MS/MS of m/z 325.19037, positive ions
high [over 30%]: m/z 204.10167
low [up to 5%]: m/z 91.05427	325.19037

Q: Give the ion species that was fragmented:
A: [M+H]+
Q: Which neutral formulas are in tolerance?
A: C12H28N4O4S (-0.1 ppm), C15H25ClN6 (+0.5 ppm), C20H24N2O2 (-2.1 ppm), C12H26ClFN6O (-3.0 ppm), C13H24N8S (-4.2 ppm); 13 CHNOPSFCl formulas within 5 ppm
Q: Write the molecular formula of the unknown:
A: C20H24N2O2
Q: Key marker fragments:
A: 91.05427 = benzyl/tropylium
Q: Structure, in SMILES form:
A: CN(Cc1ccccc1)C(=O)CCC(=O)N(C)Cc1ccccc1
Q: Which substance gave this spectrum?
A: N,N'-dibenzyl-N,N'-dimethylbutanediamide
Q: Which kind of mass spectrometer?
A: Orbitrap ID-X
Q: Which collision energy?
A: NCE 15
